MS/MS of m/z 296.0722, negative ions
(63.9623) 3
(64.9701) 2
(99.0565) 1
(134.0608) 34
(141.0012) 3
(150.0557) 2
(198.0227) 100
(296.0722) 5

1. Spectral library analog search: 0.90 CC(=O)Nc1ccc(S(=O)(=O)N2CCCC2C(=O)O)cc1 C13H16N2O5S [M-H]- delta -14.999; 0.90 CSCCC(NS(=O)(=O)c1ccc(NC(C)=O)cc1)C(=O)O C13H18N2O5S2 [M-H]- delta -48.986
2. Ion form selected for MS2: [M-H]-
3. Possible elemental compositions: C13H11N7S (-0.6 ppm), C12H12F5NO2 (+2.2 ppm), C8H14F2N5O3P (-2.5 ppm), C12H15N3O4S (+3.9 ppm), C10H12FN7OS (-4.5 ppm); 22 CHNOPSFCl formulas within 5 ppm
4. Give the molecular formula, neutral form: C12H15N3O4S
5. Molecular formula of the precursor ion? C12H14N3O4S-
6. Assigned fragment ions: 198.0227 C8H8NO3S-, 134.0608 C8H8NO-, 63.9623 O2S-
7. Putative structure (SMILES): CNC(=O)c1cccc(S(=O)(=O)N2CCNC(=O)C2)c1
8. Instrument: Orbitrap ID-X
9. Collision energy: merged NCE 20/30/60
